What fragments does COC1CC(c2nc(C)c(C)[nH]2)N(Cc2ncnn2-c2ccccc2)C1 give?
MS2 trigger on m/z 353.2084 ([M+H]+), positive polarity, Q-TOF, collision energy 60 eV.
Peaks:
strong (>30%): 97.0764 [C5H9N2+] 131.0607 [C8H7N2+] 146.0716 [C8H8N3+] 147.0913 [C9H11N2+] 158.0715 [C9H8N3+]
medium (5-30%): 77.0391 [C6H5+] 80.0500 [C5H6N+] 104.0500 [C7H6N+] 109.0763 [C6H9N2+] 117.0560 [C8H7N+] 123.0922 [C7H11N2+] 135.0919 [C8H11N2+]
